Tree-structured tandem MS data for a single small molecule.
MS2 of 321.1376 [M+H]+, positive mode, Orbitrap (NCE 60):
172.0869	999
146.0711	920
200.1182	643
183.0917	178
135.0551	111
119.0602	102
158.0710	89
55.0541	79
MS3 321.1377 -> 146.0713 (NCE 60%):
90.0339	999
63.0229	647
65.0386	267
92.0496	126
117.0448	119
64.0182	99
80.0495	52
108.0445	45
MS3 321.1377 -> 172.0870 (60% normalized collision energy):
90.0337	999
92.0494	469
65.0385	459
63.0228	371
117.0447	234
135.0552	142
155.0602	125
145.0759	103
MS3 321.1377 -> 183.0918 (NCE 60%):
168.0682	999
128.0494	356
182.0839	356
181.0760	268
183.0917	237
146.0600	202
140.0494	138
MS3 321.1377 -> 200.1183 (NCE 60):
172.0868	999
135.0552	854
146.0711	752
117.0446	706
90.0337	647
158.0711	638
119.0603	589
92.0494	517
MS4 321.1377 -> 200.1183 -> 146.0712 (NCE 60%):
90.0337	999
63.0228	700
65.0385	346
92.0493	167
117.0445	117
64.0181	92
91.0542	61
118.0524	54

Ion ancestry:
C15H21N4O2S+ -(C7H13NO2S)-> C8H8N3+
C15H21N4O2S+ -(C5H11NO2S)-> C10H10N3+
C15H21N4O2S+ -(C3H10N2O2S)-> C12H11N2+
C15H21N4O2S+ -(C3H7NO2S)-> C12H14N3+ -(C4H6)-> C8H8N3+
{"formula": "C15H20N4O2S", "smiles": "Cc1ccc(C#N)c(N2CCCC(NS(=O)(=O)C3CC3)C2)n1", "name": "N-[1-(3-cyano-6-methylpyridin-2-yl)piperidin-3-yl]cyclopropanesulfonamide"}
